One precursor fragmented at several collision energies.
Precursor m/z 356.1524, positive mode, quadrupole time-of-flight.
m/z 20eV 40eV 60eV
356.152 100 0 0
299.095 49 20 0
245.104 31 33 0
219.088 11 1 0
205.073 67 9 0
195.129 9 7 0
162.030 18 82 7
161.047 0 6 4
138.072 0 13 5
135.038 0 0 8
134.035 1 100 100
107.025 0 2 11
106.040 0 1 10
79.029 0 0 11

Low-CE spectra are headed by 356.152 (C18H19FN5O2+); high-CE spectra are headed by 134.035 (C6H4N3O+).
What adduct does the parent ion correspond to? [M+H]+
Major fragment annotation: 299.095 C15H12FN4O2+; 245.104 C12H13N4O2+; 219.088 C10H11N4O2+; 205.073 C9H9N4O2+; 162.030 C7H4N3O2+; 138.072 C8H9FN+; 134.035 C6H4N3O+; 106.040 C5H4N3+
Give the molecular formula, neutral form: C18H18FN5O2
2D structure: CC1CN(C(=O)c2ccc3[nH]c(=O)[nH]c3n2)CCN1c1ccccc1F
